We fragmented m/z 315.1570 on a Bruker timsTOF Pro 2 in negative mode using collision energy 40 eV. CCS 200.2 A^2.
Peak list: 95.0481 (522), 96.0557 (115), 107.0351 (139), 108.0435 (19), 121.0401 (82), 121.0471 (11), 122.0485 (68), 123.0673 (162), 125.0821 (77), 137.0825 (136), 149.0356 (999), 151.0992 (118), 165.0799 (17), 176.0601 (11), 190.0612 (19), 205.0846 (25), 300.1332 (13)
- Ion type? [M-H]-
- Predicted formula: C15H20N6O2
- What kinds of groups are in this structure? amide; methoxy; tertiary amine; pyridine
- What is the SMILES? COc1ccc(NC(=O)C2Cn3c(C)nnc3CN2C)c(C)n1
